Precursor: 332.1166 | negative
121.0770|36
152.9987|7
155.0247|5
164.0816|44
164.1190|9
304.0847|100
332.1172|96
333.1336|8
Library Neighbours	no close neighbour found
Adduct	[M-H]-
Neutral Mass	333.1244
Formula	C17H20ClN3O2
Fragments	304.0847 C15H15ClN3O2-; 164.0816 C8H10N3O-; 121.0770 C7H9N2-
Neutral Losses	C2H4 (ethylene) to 304.0847
Rdbe	9
Smiles	c1(CNC(=O)c2cc(C3CC3)n(C)n2)ccc(Cl)cc1OCC
Instrument	Bruker timsTOF Pro 2
Collision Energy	20 eV
Ccs	186.6
